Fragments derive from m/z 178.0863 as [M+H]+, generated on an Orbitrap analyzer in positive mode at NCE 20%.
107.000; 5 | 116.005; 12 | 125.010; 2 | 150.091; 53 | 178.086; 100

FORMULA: C10H11NO2
GROUPS: carboxylic acid; pyridine
SMILES: O=C(O)c1ccc2c(n1)CCCC2
